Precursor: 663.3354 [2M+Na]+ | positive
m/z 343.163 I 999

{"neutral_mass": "320.1736", "formula": "C17H24N2O4", "fragments": "343.163 C17H24N2NaO4+", "instrument": "Bruker timsTOF Pro 2", "collision_energy": "20 eV", "ccs": "243.7"}
